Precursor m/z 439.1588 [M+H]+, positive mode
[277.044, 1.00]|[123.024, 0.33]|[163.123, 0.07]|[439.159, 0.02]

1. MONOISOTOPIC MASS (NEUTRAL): 438.1526
2. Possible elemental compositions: C18H24ClFN8S (-0.4 ppm), C17H34Cl2FO5P (+2.3 ppm), C23H23FN4O2S (-2.4 ppm), C27H23N2O2P (+4.1 ppm), C11H29ClFN8O3PS (+5.0 ppm); 124 CHNOPSFCl formulas within 5 ppm
3. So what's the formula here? C23H23FN4O2S
4. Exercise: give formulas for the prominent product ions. 277.044 C13H10FN2O2S+, 163.123 C10H15N2+, 123.024 C7H4FO+
5. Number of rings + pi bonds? 14
6. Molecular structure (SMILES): c1cc(F)ccc1C(=O)Nc1nc(CCC(=O)N2CCN(c3ccccc3)CC2)cs1
7. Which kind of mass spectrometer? Orbitrap ID-X
8. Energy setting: 30% (normalized)
